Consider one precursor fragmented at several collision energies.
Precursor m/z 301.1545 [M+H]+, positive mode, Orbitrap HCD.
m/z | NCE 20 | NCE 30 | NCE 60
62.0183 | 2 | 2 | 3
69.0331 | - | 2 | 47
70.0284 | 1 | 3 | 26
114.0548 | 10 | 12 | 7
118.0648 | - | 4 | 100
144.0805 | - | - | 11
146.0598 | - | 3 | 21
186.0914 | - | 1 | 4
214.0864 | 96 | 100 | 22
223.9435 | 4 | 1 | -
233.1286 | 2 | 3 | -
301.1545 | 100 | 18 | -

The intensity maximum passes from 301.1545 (C17H21N2O3+) at low energy to 118.0648 (C8H8N+) at high energy.
formula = C17H20N2O3
smiles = O=C(c1cccc2c1CCN2C(=O)C1CC1)N1CCOCC1
